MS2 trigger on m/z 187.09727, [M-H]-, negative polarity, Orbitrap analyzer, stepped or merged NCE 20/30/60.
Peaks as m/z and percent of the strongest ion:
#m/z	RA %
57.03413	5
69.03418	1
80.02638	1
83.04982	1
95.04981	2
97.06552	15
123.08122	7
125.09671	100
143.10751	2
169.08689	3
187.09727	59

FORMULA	C9H16O4
GROUPS	carboxylic acid, long alkyl chain
NAME	azelaic acid
SMILES	O=C(O)CCCCCCCC(=O)O
